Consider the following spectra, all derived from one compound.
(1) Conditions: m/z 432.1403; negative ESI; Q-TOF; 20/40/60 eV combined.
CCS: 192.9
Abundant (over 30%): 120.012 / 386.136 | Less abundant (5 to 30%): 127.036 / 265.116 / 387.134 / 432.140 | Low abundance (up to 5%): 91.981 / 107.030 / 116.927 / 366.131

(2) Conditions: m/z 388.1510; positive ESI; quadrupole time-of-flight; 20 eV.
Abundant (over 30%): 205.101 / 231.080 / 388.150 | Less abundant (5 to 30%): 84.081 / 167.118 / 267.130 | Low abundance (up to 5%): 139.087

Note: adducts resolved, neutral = 387.1421 from 432.1403 as [M+HCOO]-, 387.1437 from 388.1510 as [M+H]+.
What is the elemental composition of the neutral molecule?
C17H23F2N3O3S
Peak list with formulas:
from the [M+HCOO]- precursor, 386.136 C17H22F2N3O3S-; 265.116 C14H15F2N2O-; 120.012 C3H6NO2S-; 107.030 C7H4F-; 91.981 CH2NO2S-
Report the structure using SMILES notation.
O=C(NCCc1cc(F)ccc1F)N1CCCC(N2CCCS2(=O)=O)C1
